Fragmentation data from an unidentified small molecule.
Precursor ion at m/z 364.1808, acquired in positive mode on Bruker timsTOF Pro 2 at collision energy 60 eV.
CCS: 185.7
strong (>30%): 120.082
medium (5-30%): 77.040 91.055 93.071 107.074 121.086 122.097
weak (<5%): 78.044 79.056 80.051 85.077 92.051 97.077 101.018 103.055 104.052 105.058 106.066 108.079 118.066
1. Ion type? [M+H]+
2. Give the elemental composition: C17H25N5O2S
3. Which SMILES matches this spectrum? Cc1ccc(CN2CCN(S(=O)(=O)c3cn(C)c(C)n3)CC2)c(C)n1
